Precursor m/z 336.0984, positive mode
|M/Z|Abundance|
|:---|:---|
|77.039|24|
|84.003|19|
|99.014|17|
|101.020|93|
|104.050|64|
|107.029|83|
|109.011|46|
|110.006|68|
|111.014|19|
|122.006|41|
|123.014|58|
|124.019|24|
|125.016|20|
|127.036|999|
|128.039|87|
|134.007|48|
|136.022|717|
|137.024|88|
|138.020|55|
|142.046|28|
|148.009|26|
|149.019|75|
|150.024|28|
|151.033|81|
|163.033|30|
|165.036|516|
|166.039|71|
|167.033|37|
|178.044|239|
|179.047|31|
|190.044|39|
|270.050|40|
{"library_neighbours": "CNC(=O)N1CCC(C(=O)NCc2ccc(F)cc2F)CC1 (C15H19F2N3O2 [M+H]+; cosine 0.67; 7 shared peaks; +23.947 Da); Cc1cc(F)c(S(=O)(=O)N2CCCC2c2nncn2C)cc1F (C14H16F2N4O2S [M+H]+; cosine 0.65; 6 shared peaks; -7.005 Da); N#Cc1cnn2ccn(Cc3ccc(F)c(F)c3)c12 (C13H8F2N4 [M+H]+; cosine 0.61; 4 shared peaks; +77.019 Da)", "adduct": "[M+H]+", "formula": "C16H15F2N3OS", "diagnostic_ions": "77.039 = phenyl", "smiles": "c1(-c2cc(NCc3cc(F)ccc3F)n(CCO)n2)cccs1", "instrument": "Bruker timsTOF Pro 2", "collision_energy": "60 eV", "ccs": "177.8"}
